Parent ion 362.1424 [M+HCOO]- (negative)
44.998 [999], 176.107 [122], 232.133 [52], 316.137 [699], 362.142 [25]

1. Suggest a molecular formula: C18H23NO2S
2. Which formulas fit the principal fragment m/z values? 316.137 C18H22NO2S-; 232.133 C14H18NO2-; 176.107 C11H14NO-
3. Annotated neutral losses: CH2O2 (formic acid from the adduct) to 316.137
4. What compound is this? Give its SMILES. CC(C)(C)c1ccc(C(=O)NCCC(O)c2cccs2)cc1
5. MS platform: Orbitrap ID-X
6. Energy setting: 15% (normalized)
